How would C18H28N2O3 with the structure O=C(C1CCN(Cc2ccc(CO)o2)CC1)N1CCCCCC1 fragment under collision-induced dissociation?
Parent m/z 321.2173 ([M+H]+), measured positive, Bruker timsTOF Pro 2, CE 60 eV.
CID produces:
30-100%: 83.0494, 100.1129, 111.0450. 5-30%: 69.0339, 82.0415, 82.0653, 84.0809, 112.0766.
